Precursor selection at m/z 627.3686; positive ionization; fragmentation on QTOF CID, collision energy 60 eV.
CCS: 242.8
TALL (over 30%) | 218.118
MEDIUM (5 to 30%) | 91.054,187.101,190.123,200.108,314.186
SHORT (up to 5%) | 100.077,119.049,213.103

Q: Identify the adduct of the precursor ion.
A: [2M+H]+
Q: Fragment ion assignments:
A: 314.186 C18H24N3O2+; 218.118 C13H16NO2+; 190.123 C12H16NO+
Q: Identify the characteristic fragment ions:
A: 91.054 = benzyl/tropylium
Q: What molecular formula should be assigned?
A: C18H23N3O2
Q: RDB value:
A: 9
Q: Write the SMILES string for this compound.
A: Cc1cc(C)n(Cc2ccc(C(=O)N3CCC(CO)C3)cc2)n1
